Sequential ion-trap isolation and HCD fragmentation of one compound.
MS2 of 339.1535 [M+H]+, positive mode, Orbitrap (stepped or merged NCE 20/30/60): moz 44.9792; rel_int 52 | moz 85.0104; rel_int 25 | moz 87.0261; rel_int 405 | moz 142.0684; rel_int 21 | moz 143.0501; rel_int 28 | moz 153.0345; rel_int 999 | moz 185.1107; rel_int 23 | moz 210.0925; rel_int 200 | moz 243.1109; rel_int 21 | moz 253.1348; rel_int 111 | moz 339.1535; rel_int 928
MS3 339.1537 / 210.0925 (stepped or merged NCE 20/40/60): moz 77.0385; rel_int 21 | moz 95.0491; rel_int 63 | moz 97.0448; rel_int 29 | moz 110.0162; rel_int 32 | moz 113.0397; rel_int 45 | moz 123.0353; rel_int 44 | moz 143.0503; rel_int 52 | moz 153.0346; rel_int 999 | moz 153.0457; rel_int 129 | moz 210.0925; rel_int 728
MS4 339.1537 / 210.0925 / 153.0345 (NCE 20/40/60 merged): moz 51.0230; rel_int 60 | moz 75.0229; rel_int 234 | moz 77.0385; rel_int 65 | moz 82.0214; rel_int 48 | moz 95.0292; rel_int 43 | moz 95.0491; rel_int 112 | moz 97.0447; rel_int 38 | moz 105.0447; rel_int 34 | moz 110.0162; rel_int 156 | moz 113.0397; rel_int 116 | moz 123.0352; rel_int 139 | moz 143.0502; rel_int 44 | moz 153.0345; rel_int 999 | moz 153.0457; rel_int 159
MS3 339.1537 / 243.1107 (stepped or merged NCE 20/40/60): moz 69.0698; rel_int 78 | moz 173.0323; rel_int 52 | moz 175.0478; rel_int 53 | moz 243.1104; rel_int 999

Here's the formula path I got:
C17H24FN2O2S+, minus C6H11NS gives C11H13FNO2+, minus C3H7N gives C8H6FO2+
- Elemental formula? C17H23FN2O2S
- Top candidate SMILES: COc1ccc(C(=O)N2CCCN(C3CCSC3)CC2)cc1F
